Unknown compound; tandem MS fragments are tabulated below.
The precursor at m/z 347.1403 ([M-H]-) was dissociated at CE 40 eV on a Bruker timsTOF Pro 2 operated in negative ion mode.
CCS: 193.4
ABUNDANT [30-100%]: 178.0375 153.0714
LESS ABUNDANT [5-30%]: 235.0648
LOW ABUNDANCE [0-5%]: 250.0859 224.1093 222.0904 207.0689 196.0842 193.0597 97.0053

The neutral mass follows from [M-H]- as 347.1403 + 1.0073 = 348.1476 Da.
Entry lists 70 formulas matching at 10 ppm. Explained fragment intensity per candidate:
C21H20N2O3 +0.5 ppm, 100%
C16H21ClN6O +3.0 ppm, 100%
C15H21N6O2P +3.5 ppm, 100%
Parsimony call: C21H20N2O3 (+0.5 ppm, RDBE 13) beats C16H21ClN6O, which covers the fragments equally but needs more heteroatom kinds.
Working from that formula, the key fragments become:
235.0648 C15H9NO2-, loss of C6H10NO
222.0904 C15H12NO-, loss of C6H7NO2
207.0689 C14H9NO-, loss of C7H10NO2
178.0375 C8H6N2O3-, loss of C13H13
153.0714 C12H9-, loss of C9H10N2O3
Substructures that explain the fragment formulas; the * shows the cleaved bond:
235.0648 *C(=O)CN(*)C(=O)c1ccc(-c2ccccc2)cc1
222.0904 *CN(C)C(=O)c1ccc(-c2ccccc2)cc1
207.0689 *CN(*)C(=O)c1ccc(-c2ccccc2)cc1
178.0375 *C(=O)N(*)CC(=O)NCc1ccco1
Name: 2-(1-{[1,1'-biphenyl]-4-yl}-N-methylformamido)-N-[(furan-2-yl)methyl]acetamide; Formula: C21H20N2O3; SMILES: CN(CC(=O)NCc1ccco1)C(=O)c1ccc(-c2ccccc2)cc1
